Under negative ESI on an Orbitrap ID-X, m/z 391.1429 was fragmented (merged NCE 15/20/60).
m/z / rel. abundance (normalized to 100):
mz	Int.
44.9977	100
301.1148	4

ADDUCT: [M+HCOO]-
NEUTRAL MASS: 346.1448
FORMULA: C19H23ClN2O2
RDBE: 9
GROUPS: amide; tertiary amine; benzene ring; piperidine; furan; aryl chloride
SMILES: O=C(Cc1ccc(Cl)cc1)NCC1CCN(Cc2ccco2)CC1
